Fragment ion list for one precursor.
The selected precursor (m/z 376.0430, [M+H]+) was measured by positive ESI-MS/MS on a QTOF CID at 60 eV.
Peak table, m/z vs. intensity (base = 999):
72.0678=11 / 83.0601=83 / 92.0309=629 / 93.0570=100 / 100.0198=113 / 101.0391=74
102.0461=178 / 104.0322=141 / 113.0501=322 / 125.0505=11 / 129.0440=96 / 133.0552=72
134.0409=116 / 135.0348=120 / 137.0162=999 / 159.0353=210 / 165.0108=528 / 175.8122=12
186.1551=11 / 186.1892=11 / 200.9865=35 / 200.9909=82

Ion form [M+H]+; neutral M computed as 376.0430 - 1.0073 = 375.0357.
formula_candidates=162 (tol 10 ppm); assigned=C15H13Cl2F2N3O2; error=+1.2 ppm; rdbe=9
Annotated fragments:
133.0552 C5H7F2N2+, loss of C10H7Cl2NO2
113.0501 C5H6FN2+, loss of C10H8Cl2FNO2
83.0601 C4H7N2+, loss of C11H7Cl2F2NO2
Which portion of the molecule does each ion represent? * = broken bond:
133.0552 *c1cnn(C)c1C(F)F
83.0601 *c1cnn(C)c1*
The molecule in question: N-(7,8-dichloro-3,4-dihydro-2H-1-benzopyran-4-yl)-5-(difluoromethyl)-1-methyl-1H-pyrazole-4-carboxamide (C15H13Cl2F2N3O2), SMILES Cn1ncc(C(=O)NC2CCOc3c2ccc(Cl)c3Cl)c1C(F)F.
